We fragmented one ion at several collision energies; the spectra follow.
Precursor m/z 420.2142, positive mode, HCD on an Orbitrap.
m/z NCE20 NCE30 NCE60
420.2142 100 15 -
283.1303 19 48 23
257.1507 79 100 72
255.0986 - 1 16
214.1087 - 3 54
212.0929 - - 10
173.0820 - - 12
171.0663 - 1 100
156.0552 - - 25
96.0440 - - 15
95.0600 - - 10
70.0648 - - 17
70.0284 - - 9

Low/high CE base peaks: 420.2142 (C22H26N7O2+) / 171.0663 (C9H7N4+).
adduct	[M+H]+
fragments	283.1303 C14H15N6O+, 257.1507 C13H17N6+, 255.0986 C12H11N6O+, 214.1087 C11H12N5+, 212.0929 C11H10N5+, 173.0820 C9H9N4+, 171.0663 C9H7N4+, 156.0552 C9H6N3+
formula	C22H25N7O2
smiles	COc1ccc(C)cc1NC(=O)N1CCN(c2ccc(Nc3ccccn3)nn2)CC1
